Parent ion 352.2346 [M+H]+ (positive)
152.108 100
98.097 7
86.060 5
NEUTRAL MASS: 351.2270
CANDIDATE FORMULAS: C17H29N5O3 (+0.8 ppm), C15H34N3O4P (-3.9 ppm), C14H33N5O3S (-8.8 ppm); 17 CHNOPSFCl formulas within 10 ppm
FORMULA: C17H29N5O3
FRAGMENTS: 152.108 C9H14NO+, 98.097 C6H12N+, 86.060 C4H8NO+
SMILES: COC1CCN(C2CCCC2N(C)C(=O)CCn2ncn(C)c2=O)C1
INSTRUMENT: Bruker timsTOF Pro 2
COLLISION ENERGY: 40 eV
CCS: 175.5
